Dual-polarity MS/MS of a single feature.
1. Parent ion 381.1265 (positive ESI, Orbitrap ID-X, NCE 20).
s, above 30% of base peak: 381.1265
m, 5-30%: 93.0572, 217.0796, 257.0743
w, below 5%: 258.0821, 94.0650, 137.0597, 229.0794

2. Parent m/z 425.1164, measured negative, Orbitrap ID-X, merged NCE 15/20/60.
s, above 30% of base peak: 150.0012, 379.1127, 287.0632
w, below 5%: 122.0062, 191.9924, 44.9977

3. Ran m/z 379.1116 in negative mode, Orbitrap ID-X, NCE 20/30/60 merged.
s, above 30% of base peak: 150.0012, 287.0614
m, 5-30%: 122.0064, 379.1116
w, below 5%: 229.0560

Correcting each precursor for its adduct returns 380.1192 from 381.1265 as [M+H]+; 380.1182 from 425.1164 as [M+HCOO]-; 380.1189 from 379.1116 as [M-H]-.
{"formula": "C21H20N2O3S", "fragments": "from the [M+H]+ precursor, 258.0821 C14H14N2OS+, 257.0743 C14H13N2OS+, 217.0796 C12H13N2S+, 94.0650 C6H8N+, 93.0572 C6H7N+", "smiles": "COc1ccc(OCC(=O)Nc2ccc(SCc3cccnc3)cc2)cc1"}
